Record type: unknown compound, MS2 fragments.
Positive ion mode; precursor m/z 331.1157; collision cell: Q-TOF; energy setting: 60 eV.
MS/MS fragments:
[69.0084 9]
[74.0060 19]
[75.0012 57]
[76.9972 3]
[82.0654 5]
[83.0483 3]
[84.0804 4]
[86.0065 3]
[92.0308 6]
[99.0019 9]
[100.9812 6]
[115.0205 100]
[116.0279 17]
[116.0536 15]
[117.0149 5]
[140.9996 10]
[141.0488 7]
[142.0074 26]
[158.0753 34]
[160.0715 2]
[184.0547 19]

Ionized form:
[M+H]+
Neutral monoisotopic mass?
330.1074
Ion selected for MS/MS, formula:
C12H17F2N6OS+
What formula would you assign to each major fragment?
184.0547 C7H10N3OS+, 142.0074 C4H4N3OS+, 116.0279 C3H6N3S+
Deduce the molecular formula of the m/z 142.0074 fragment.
C4H4N3OS+
Which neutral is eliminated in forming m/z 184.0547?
C5H7F2N3
Best-fit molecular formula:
C12H16F2N6OS
From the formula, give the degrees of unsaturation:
7
Functional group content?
urea, pyrazole
Write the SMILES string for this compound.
CC(C)Cc1nnc(NC(=O)Nc2cnn(CC(F)F)c2)s1
